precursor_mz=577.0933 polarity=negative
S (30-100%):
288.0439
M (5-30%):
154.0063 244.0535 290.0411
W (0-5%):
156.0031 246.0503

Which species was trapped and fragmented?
[2M-H]-
From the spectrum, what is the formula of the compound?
C15H12ClNO3
Precursor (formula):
C30H23Cl2N2O6-
Peak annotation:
288.0439 C15H11ClNO3-; 244.0535 C14H11ClNO-; 154.0063 C7H5ClNO-
Assigned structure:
O=C(O)c1cccc(CNC(=O)c2ccc(Cl)cc2)c1
MS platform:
Bruker timsTOF Pro 2
Energy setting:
stepped 20/40/60 eV
CCS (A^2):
234.2
